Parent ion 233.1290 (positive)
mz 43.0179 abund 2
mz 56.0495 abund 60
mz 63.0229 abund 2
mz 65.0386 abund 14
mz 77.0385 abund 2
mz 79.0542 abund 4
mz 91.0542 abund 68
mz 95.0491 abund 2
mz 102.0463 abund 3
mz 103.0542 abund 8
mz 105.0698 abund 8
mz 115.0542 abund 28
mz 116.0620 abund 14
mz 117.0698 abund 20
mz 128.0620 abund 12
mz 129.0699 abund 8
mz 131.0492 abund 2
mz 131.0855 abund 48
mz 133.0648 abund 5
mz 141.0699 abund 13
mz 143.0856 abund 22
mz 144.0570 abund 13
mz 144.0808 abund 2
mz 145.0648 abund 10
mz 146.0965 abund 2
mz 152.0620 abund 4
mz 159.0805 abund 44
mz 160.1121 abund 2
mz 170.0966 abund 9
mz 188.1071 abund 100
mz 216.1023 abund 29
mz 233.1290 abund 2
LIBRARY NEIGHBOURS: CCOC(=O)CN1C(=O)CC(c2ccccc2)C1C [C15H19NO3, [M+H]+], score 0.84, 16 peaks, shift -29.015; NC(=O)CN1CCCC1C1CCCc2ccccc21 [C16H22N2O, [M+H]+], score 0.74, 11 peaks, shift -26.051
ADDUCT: [M+H]+
FORMULA: C13H16N2O2
FRAGMENTS: 188.1071 C12H14NO+; 91.0542 C7H7+; 56.0495 C3H6N+
NEUTRAL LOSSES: CH3NO (formamide (or NH3 + CO)) to 188.1071
DIAGNOSTIC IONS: 91.0542 = benzyl/tropylium
SMILES: CC1C(c2ccccc2)CC(=O)N1CC(N)=O
NAME: E1R
INSTRUMENT: Orbitrap ID-X, MSn scans merged into one pseudo-MS2
COLLISION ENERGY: merged NCE 15/20/40/60
